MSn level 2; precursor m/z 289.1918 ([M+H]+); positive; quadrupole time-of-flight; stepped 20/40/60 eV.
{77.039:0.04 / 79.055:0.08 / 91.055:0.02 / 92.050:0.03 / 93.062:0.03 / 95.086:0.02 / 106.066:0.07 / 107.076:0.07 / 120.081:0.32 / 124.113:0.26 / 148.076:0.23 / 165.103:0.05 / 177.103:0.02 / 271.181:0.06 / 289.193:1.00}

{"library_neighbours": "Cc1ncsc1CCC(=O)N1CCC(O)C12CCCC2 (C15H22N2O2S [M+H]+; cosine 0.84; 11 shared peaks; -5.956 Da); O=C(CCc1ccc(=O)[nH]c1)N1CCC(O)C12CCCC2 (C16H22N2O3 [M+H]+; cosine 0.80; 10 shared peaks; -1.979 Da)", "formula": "C17H24N2O2", "fragments": "271.181 C17H23N2O+, 165.103 C9H13N2O+, 148.076 C9H10NO+, 124.113 C8H14N+, 120.081 C8H10N+, 106.066 C7H8N+, 79.055 C6H7+, 77.039 C6H5+", "neutral_losses": "H2O (water) to 271.181", "rdbe": "7", "name": "1-{4-hydroxy-1-azaspiro[4.4]nonan-1-yl}-3-(5-methylpyridin-3-yl)propan-1-one", "smiles": "Cc1cncc(CCC(=O)N2CCC(O)C23CCCC3)c1"}
